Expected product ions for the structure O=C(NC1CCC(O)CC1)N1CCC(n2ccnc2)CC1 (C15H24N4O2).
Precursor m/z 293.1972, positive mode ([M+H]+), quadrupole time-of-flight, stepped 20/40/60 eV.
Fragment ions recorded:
- 69.0456 = 4 C3H5N2+
- 81.0708 = 3 C6H9+
- 84.0816 = 75 C5H10N+
- 225.1604 = 20 C12H21N2O2+
- 293.1980 = 100 C15H25N4O2+
